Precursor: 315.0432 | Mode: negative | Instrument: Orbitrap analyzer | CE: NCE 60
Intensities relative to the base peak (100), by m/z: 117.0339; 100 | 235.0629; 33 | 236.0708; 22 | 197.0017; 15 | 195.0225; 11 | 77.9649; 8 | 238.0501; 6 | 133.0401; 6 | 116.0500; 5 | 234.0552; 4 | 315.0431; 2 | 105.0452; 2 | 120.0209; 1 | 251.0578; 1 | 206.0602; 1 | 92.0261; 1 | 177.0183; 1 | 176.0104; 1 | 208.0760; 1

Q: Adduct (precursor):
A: [M-H]-
Q: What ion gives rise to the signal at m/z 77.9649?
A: NO2S-
Q: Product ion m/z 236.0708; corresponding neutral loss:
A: HNO2S
Q: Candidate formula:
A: C15H12N2O4S
Q: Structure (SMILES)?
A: NS(=O)(=O)c1ccc(Nc2cc(=O)oc3ccccc23)cc1
Q: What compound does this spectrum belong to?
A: 4-[(2-oxochromen-4-yl)amino]benzenesulfonamide
